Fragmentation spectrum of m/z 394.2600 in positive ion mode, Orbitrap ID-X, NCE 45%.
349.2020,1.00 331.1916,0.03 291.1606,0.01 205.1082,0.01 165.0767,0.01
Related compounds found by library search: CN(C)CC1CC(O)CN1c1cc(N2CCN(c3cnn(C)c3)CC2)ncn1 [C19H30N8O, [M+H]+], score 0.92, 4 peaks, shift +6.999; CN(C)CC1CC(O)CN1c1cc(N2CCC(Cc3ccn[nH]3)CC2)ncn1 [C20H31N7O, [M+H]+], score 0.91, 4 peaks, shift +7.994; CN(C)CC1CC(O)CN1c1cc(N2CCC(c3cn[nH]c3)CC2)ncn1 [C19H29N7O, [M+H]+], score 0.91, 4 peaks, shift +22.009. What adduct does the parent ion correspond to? [M+H]+. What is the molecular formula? C23H31N5O. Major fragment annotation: 349.2020 C21H25N4O+. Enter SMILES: CN(C)CC1CC(O)CN1c1cc(N2CCC(=Cc3ccccc3)CC2)ncn1.
